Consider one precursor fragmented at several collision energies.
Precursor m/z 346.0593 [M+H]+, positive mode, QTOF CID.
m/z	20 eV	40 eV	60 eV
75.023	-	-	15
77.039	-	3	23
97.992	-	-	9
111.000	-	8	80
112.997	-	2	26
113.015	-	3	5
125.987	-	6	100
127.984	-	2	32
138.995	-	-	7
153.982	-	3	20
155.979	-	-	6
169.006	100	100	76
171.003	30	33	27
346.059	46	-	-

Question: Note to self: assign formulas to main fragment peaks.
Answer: 169.006 C8H6ClO2+, 111.000 C6H4Cl+, 77.039 C6H5+, 75.023 C6H3+
Question: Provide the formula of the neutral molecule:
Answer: C16H12ClN3O4
Question: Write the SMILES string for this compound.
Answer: COc1cc(Cl)ccc1C(=O)Nc1cccc(-c2noc(=O)[nH]2)c1
